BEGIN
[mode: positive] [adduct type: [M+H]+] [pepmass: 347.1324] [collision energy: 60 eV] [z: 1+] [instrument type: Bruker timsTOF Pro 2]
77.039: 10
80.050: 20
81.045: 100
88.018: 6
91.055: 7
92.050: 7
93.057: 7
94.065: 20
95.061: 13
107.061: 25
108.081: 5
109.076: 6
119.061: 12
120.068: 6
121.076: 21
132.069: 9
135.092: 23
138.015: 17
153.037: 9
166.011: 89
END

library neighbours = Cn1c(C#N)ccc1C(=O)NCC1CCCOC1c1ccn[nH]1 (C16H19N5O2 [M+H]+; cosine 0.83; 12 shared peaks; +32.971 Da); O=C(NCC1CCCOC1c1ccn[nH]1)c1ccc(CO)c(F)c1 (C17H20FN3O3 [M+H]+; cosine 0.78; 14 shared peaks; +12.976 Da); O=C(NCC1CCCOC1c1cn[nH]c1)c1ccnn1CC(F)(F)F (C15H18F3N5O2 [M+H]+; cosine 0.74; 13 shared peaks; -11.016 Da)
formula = C17H16F2N4O2
diagnostic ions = 77.039 = phenyl
smiles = N#Cc1cc(F)c(C(=O)NCC2CCCOC2c2ccn[nH]2)c(F)c1
name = 4-cyano-2,6-difluoro-N-{[(2R,3S)-2-(1H-pyrazol-5-yl)oxan-3-yl]methyl}benzamide
